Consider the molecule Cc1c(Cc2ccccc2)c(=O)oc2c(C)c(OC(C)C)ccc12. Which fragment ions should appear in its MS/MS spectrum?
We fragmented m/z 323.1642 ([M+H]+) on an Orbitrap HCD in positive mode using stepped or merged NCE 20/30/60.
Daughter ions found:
91.0539;4
144.0567;5
147.0802;6
175.0753;24
203.0702;100
245.1174;11
281.1177;13
323.1642;58
